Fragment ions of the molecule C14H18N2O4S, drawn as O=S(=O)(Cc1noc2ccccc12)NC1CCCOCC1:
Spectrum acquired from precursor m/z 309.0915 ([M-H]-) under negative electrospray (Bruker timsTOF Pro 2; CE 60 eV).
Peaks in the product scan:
strong (>30%): 118.030 [C7H4NO-]
medium (5-30%): 80.038 90.035 [C6H4N-] 93.035 95.062 106.043 107.062
weak (<5%): 63.963 [O2S-] 119.049 132.046 [C8H6NO-]
